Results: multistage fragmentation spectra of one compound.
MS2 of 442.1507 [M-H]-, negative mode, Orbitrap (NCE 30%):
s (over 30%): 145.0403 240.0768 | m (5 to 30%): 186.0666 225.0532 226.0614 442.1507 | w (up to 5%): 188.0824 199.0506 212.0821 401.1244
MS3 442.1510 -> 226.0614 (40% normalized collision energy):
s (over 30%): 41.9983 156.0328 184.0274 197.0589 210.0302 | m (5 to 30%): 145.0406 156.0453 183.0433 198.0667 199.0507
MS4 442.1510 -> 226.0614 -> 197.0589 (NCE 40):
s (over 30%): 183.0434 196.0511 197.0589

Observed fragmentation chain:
C24H20N5O4- -(C12H12N2O2)-> C12H8N3O2- -(CHO)-> C11H7N3O-
formula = C24H21N5O4
smiles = CC1C(=O)N2c3ccccc3C3(O)CC4C(=O)NC(C)(c5nc6ccccc6c(=O)n54)N1C23
name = BRD-K35234321-001-01-9
main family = Trichocomaceae
